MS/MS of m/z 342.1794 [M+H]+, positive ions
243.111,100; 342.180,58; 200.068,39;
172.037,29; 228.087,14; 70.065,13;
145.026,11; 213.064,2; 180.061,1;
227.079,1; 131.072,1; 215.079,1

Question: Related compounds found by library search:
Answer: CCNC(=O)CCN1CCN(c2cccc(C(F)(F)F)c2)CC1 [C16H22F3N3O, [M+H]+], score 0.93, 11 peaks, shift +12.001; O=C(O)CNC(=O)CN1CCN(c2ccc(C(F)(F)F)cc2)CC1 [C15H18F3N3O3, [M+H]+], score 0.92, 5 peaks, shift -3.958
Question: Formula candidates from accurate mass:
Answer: C13H28ClN3O5 (+1.1 ppm), C17H22F3N3O (+1.8 ppm), C16H27ClF3NO (-3.5 ppm); 38 CHNOPSFCl formulas within 10 ppm
Question: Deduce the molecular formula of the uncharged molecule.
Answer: C17H22F3N3O
Question: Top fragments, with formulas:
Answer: 243.111 C12H14F3N2+; 228.087 C11H11F3N2+; 200.068 C10H9F3N+; 172.037 C8H5F3N+; 70.065 C4H8N+
Question: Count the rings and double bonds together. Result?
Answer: 7
Question: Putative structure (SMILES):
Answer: O=C(CCN1CCN(c2cccc(C(F)(F)F)c2)CC1)NC1CC1
Question: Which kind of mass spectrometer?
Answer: Bruker timsTOF Pro 2
Question: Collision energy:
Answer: stepped 20/40/60 eV
Question: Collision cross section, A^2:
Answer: 186.2
